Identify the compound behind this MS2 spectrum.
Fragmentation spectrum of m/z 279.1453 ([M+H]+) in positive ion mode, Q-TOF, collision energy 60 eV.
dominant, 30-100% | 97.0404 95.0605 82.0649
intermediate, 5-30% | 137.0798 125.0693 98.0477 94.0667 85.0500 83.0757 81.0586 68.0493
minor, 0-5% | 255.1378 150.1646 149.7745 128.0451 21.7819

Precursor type [M+H]+; M(neutral) = 279.1453 - 1.0073 = 278.1380 Da.
Formula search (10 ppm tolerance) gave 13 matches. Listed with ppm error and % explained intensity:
C13H18N4O3 +0.5 ppm, 95%
C8H19ClN8O +3.6 ppm, 90%
C10H19FN4O4 -3.6 ppm, 95%
C11H23N2O4P -5.5 ppm, 90%
C11H17F3N4O +9.3 ppm, 90%
Parsimony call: C13H18N4O3 (+0.5 ppm, RDBE 7) beats C10H19FN4O4, which covers the fragments equally but needs more heteroatom kinds.
Product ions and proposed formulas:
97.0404 C4H5N2O+, loss of C9H14N2O2
95.0605 C5H7N2+, loss of C8H12N2O3
94.0667 C6H8N+, loss of C7H11N3O3
82.0649 C5H8N+, loss of C8H11N3O3
68.0493 C4H6N+, loss of C9H13N3O3
Identified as CC(C#N)(CC)C(=O)N1CC(OCc2nc(C)no2)C1 (molecular formula C13H18N4O3).
Mirror-image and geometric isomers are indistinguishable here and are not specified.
